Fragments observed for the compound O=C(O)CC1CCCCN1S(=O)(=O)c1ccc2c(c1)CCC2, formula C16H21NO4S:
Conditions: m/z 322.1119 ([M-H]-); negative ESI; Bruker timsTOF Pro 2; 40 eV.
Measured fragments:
181.0312 ... 100 (C9H9O2S-); 278.1204 ... 53 (C15H20NO2S-); 196.0420 ... 34; 196.0468 ... 18; 117.0701 ... 4 (C9H9-)
Ion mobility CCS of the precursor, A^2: 180.7
